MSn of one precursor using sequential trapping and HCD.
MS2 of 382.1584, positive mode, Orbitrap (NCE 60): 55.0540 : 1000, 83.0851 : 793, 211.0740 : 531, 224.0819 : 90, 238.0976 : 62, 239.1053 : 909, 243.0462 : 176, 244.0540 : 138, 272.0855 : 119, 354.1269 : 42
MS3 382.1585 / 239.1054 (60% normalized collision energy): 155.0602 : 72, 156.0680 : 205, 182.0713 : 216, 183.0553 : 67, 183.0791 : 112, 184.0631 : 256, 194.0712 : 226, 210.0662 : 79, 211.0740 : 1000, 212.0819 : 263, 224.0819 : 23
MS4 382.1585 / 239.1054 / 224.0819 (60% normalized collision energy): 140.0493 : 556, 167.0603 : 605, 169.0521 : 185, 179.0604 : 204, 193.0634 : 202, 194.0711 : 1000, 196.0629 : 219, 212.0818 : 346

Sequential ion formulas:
C21H24N3O2S+, minus C7H11OS gives C14H13N3O+, minus CH3 gives C13H10N3O+
{"adduct": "[M+H]+", "formula": "C21H23N3O2S", "name": "N-(6-ETHYL-5-OXO-5,6-DIHYDROPYRIDO[2,3-B][1,5]BENZOTHIAZEPIN-9-YL)CYCLOHEXANECARBOXAMIDE", "smiles": "CCN1C(=O)c2cccnc2Sc2cc(NC(=O)C3CCCCC3)ccc21"}
